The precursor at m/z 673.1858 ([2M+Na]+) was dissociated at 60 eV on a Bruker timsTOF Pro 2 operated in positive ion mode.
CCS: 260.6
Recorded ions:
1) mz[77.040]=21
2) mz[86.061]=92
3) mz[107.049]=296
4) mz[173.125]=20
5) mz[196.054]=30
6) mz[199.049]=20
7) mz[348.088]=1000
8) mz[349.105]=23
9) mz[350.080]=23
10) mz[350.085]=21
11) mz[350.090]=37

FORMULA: C15H19NO5S
SMILES: C1(NS(=O)(=O)c2ccc3c(c2)CCCC3)(C(=O)O)CCOC1
